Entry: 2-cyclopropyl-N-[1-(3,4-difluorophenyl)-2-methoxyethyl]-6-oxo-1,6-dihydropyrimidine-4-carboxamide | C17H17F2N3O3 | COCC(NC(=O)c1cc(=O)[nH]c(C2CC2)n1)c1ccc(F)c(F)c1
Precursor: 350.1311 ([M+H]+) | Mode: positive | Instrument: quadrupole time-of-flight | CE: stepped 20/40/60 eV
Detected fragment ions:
171.0622 100
180.0773 79
139.0360 71
119.0295 46
141.0517 29
350.1314 22
123.0610 18
135.0558 14
CCS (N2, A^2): 188.3
